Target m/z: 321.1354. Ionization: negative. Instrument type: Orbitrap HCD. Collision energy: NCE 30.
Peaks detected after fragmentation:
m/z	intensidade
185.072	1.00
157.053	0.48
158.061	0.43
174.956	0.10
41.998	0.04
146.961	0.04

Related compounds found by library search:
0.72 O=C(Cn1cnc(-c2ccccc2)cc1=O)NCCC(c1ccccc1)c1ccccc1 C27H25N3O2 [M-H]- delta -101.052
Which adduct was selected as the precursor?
[M-H]-
Formula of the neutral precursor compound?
C18H18N4O2
Peak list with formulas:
185.072 C11H9N2O-, 41.998 CNO-
Tentative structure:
O=C(Cn1cc(-c2ccccc2)ncc1=O)NCCn1cccc1
